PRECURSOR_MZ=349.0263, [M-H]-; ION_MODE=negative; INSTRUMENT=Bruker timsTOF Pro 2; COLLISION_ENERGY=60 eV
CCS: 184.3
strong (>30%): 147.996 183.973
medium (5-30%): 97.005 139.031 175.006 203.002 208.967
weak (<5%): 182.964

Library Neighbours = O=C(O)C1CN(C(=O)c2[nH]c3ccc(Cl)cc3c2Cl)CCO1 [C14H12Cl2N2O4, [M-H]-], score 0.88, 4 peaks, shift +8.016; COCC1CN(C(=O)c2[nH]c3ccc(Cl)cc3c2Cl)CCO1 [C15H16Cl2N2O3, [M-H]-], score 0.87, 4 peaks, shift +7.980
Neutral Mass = 350.0337
Candidate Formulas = C15H12Cl2N4O2 (-0.4 ppm), C11H10ClF3N6S (+2.1 ppm), C13H8ClF5N4 (-6.3 ppm), C21H9ClF2O (+7.4 ppm); 142 CHNOPSFCl formulas within 10 ppm
Formula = C15H12Cl2N4O2
Fragments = 208.967 C9H3Cl2N2-; 203.002 C10H4ClN2O-; 183.973 C8H4Cl2N-; 182.964 C8H3Cl2N-; 175.006 C9H4ClN2-; 147.996 C8H3ClN-
Groups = amide; benzene ring; indole; aryl chloride
Name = 3,5-dichloro-N-[(3-cyclopropyl-1,2,4-oxadiazol-5-yl)methyl]-1H-indole-2-carboxamide
Smiles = N(Cc1nc(C2CC2)no1)C(=O)c1[nH]c2ccc(Cl)cc2c1Cl
